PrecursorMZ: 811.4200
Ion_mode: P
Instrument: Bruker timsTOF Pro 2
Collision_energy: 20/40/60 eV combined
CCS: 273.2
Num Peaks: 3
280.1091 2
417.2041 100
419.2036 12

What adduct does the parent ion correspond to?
[2M+Na]+
Candidate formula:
C18H30N6O2S
2D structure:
CC(C)NC(=O)CN1CCN(C(=O)CSc2nnc3n2CCCCC3)CC1
